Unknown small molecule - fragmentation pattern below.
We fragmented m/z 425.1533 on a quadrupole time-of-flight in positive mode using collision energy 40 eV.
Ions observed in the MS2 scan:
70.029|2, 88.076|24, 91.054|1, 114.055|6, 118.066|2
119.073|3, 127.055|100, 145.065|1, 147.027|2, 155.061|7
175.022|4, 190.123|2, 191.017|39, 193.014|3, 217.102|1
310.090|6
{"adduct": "[M+H]+", "formula": "C23H24N2O4S", "smiles": "O=C(C(Cc1ccccc1)NS(=O)(=O)c1ccc2ccccc2c1)N1CCOCC1", "name": "N-[1-(morpholin-4-yl)-1-oxo-3-phenylpropan-2-yl]naphthalene-2-sulfonamide"}
